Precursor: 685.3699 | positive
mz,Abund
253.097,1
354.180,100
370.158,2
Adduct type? [2M+Na]+
Neutral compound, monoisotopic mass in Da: 331.1896
Empirical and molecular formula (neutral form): C18H25N3O3
rdbe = 8
Please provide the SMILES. Cc1ccc(C(=O)N2CCCCC2C(=O)N2CCOCC2)nc1C
Instrument: Bruker timsTOF Pro 2
Which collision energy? 40 eV
CCS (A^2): 251.1
